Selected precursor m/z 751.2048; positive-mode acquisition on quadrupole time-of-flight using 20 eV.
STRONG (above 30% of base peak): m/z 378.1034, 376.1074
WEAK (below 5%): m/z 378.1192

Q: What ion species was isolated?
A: [2M+H]+
Q: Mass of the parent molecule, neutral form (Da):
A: 375.0986
Q: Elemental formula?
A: C18H18ClN3O4
